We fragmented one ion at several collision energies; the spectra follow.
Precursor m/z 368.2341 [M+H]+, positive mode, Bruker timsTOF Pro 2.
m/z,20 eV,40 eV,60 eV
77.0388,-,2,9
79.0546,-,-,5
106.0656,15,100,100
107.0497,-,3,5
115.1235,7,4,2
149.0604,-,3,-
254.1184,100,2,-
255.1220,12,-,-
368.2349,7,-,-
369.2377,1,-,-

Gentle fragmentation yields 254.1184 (C16H16NO2+) as the main ion, while stronger fragmentation makes 106.0656 (C7H8N+) the main ion.
fragments	254.1184 C16H16NO2+; 106.0656 C7H8N+
formula	C22H29N3O2
smiles	CCN1CCN(Cc2ccc(NC(=O)CCOc3ccccc3)cc2)CC1
